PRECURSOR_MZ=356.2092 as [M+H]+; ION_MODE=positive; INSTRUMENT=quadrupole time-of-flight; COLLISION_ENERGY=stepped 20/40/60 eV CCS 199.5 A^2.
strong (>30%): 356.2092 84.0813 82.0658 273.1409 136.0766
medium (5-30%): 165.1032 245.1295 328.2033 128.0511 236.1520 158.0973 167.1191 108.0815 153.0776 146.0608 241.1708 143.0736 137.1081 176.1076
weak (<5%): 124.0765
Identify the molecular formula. C19H25N5O2. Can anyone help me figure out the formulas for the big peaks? 136.0766 C8H10NO+; 84.0813 C5H10N+; 82.0658 C5H8N+. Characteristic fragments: 84.0813 = tetrahydropyridinium (piperidine type). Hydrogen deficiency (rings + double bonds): 10. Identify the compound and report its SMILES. Cc1c(C(=O)N2CCOC(c3ccccc3)C2)nnn1C1CCNCC1.
